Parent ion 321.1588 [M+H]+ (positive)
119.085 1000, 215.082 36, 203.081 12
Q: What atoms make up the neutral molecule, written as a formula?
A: C20H20N2O2
Q: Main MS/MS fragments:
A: 215.082 C12H11N2O2+, 119.085 C9H11+
Q: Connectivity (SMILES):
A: COc1cccc(-c2ccc(=O)n(Cc3cc(C)ccc3C)n2)c1
Q: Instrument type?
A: Orbitrap ID-X
Q: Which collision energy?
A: 30% (normalized)
